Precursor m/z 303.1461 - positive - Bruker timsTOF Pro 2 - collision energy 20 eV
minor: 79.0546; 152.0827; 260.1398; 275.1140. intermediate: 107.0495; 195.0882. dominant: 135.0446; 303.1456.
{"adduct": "[M+H]+", "formula": "C15H18N4O3", "smiles": "Nc1nnc(C2CCCN(C(=O)c3ccoc3C3CC3)C2)o1", "name": "5-[1-(2-cyclopropylfuran-3-carbonyl)piperidin-3-yl]-1,3,4-oxadiazol-2-amine"}
